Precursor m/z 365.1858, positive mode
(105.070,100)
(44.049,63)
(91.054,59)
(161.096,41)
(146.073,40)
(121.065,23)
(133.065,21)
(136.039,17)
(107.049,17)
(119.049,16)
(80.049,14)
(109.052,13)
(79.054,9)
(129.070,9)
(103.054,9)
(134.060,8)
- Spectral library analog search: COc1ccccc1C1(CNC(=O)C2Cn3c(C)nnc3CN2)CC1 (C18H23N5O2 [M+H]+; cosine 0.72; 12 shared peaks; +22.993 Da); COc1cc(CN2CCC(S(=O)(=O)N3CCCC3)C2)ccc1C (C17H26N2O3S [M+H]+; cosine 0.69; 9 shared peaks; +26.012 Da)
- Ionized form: [M+H]+
- So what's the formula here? C22H24N2O3
- Translate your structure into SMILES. COc1ccccc1C1(CNC(=O)C2CN(C)C(=O)c3ccccc32)CC1
- Which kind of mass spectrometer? Orbitrap ID-X
- Collision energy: 60% (normalized)
